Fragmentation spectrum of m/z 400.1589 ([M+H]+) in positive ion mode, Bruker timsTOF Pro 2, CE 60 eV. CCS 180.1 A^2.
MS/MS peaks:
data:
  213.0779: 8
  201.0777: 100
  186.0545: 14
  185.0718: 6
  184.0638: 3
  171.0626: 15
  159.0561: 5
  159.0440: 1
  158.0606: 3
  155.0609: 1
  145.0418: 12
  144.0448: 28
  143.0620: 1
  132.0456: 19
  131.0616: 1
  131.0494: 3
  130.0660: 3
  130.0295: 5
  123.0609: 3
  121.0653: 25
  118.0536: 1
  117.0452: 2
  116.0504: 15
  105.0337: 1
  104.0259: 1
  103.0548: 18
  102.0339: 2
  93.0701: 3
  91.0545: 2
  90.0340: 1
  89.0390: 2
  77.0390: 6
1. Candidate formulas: C20H19F2N5O2 (+2.4 ppm), C14H23F6NO5 (+9.0 ppm), C12H18F5N9O (-9.6 ppm); 116 CHNOPSFCl formulas within 10 ppm
2. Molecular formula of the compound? C20H19F2N5O2
3. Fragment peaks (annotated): 171.0626 C9H9F2O+; 144.0448 C9H6NO+; 121.0653 C8H9O+
4. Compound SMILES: CC(NCc1nnc2n(C)c(=O)c3ccccc3n12)c1cccc(OC(F)F)c1
